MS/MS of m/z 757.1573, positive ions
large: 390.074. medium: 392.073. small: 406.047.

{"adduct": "[2M+Na]+", "neutral_mass": "367.0838", "formula": "C15H17N3O6S", "instrument": "Bruker timsTOF Pro 2", "collision_energy": "stepped 20/40/60 eV", "ccs": "263.9"}
